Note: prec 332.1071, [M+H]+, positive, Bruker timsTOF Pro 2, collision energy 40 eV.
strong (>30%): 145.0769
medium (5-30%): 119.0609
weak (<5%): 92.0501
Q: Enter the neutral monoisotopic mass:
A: 331.0991
Q: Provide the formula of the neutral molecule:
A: C16H17N3O3S
Q: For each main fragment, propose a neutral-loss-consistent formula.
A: 145.0769 C9H9N2+; 119.0609 C7H7N2+
Q: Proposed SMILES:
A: COc1ccc(S(=O)(=O)NCc2cn3ccc(C)cc3n2)cc1
